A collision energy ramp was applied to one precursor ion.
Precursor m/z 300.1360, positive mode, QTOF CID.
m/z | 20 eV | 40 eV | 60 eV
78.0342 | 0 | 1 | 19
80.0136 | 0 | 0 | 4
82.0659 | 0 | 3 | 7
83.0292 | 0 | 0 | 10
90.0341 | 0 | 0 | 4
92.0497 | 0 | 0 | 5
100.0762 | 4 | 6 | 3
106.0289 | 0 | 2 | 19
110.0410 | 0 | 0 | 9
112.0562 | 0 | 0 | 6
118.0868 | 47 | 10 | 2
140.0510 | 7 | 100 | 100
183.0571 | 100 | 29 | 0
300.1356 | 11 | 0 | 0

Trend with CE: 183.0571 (C8H8FN2O2+) dominant early, 140.0510 (C7H7FNO+) dominant late.
Adduct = [M+H]+
Formula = C13H18FN3O4
Smiles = COc1ccnc(CNC(=O)N2CC(O)CC2CO)c1F
